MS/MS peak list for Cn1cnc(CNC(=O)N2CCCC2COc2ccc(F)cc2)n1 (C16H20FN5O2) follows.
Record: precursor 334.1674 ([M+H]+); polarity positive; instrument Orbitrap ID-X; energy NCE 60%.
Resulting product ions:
42.0337 5 C2H4N+
55.0540 35 C4H7+
56.0492 38 C3H6N+
67.0539 14 C5H7+
69.0444 13 C3H5N2+
82.0285 5 C4H4NO+
82.0648 48 C5H8N+
83.0727 36 C5H9N+
84.0805 88 C5H10N+
96.0554 8 C4H6N3+
97.0446 5 C6H6F+
103.0540 7 C8H7+
109.0446 8 C7H6F+
110.0599 33 C6H8NO+
113.0395 15 C6H6FO+
114.0660 100
123.0352 13
123.0603 6 C8H8F+
125.0396 10 C7H6FO+
151.0554 6 C9H8FO+
